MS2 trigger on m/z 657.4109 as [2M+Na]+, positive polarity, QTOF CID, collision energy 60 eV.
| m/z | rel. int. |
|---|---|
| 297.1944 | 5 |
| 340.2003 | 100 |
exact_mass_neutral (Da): 317.2103
Composition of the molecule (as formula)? C18H27N3O2
Parent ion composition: C36H54N6NaO4+
Main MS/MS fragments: 340.2003 C18H27N3NaO2+, 297.1944 C17H26N2NaO+
Functional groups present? amide; urea; benzene ring; piperidine
Can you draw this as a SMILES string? Cc1ccccc1C(C)(C)CNC(=O)C1CCCN(C(N)=O)C1
